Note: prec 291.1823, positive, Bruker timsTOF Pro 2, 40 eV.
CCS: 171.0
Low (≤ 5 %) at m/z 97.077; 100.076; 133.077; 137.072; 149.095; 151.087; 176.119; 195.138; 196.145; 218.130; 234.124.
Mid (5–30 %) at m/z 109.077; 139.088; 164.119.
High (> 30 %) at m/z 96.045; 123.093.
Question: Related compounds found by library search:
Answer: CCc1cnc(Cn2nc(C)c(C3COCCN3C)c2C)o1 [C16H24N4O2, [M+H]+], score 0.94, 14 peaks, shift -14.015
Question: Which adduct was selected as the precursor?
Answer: [M+H]+
Question: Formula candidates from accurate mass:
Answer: C8H22N10S (+0.2 ppm), C15H22N4O2 (+2.6 ppm), C14H27ClN2O2 (-3.7 ppm), C10H23ClN8 (+5.5 ppm); 12 CHNOPSFCl formulas within 10 ppm
Question: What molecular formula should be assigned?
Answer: C15H22N4O2
Question: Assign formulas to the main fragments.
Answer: 164.119 C9H14N3+, 139.088 C7H11N2O+, 123.093 C7H11N2+, 109.077 C6H9N2+, 96.045 C5H6NO+
Question: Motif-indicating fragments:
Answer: 100.076 = methylene-morpholinium
Question: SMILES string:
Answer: Cc1cnc(Cn2nc(C)c(C3COCCN3C)c2C)o1
